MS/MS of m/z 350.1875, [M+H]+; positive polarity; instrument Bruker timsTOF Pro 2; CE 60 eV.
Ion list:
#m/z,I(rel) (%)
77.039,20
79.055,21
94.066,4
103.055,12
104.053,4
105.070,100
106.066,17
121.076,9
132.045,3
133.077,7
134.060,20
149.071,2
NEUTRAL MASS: 349.1790
CANDIDATE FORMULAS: C9H26F2N7O3P (-0.2 ppm), C21H23N3O2 (+3.4 ppm), C11H21F2N9O2 (+4.6 ppm), C16H29FNO4P (-4.6 ppm), C17H29ClFNO3 (-5.1 ppm); 37 CHNOPSFCl formulas within 10 ppm
FORMULA: C21H23N3O2
FRAGMENTS: 105.070 C8H9+; 79.055 C6H7+; 77.039 C6H5+
DIAGNOSTIC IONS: 77.039 = phenyl
RDBE: 12
GROUPS: amide, benzene ring
SMILES: c1ccc(-c2nc(C(C)C)no2)c(NC(=O)Cc2ccc(C)cc2)c1C
